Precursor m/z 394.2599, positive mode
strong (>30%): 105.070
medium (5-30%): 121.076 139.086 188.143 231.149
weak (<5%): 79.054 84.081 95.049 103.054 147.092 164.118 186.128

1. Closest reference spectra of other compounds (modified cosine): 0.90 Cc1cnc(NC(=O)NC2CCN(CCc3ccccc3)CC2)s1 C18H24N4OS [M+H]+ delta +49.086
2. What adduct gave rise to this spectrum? [M+H]+
3. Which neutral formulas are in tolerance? C19H36FNO6 (-0.1 ppm), C23H31N5O (-0.6 ppm), C21H36N3O2P (-4.8 ppm); 13 CHNOPSFCl formulas within 5 ppm
4. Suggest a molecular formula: C23H31N5O
5. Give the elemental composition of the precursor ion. C23H32N5O+
6. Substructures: tertiary amine, urea, benzene ring, pyridine, piperidine, piperazine
7. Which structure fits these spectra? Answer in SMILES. O=C(NC1CCN(CCc2ccccc2)CC1)N1CCN(c2ccccn2)CC1
8. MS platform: Orbitrap ID-X
9. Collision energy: NCE 60
